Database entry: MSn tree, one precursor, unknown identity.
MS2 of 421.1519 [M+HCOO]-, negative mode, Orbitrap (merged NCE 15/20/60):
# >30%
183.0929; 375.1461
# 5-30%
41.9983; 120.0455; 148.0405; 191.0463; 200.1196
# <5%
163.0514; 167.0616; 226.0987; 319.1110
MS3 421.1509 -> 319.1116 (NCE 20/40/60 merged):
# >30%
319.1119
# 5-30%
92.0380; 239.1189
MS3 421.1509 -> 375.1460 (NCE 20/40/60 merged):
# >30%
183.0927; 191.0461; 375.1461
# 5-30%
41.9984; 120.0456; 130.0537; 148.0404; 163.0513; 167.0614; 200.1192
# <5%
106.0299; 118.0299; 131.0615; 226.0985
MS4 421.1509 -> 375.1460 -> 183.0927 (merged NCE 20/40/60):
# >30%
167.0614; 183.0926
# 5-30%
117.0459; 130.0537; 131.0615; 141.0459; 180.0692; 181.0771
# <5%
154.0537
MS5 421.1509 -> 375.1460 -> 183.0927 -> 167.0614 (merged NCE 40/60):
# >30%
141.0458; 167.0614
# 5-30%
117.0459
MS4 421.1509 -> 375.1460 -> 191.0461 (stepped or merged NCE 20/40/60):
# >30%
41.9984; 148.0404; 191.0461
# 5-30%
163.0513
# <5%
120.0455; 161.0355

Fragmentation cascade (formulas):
C22H21N4O5- -(CH2O2)-> C21H19N4O3- -(C9H8N2O3)-> C12H11N2- -(CH4)-> C11H7N2-
C22H21N4O5- -(CH2O2)-> C21H19N4O3- -(C12H12N2)-> C9H7N2O3-
Assigned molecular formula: C21H20N4O3
Write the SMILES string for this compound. c1cccc2nc(C3CCCCN3C(=O)c3ccc4c(c3)NC(=O)CO4)[nH]c12
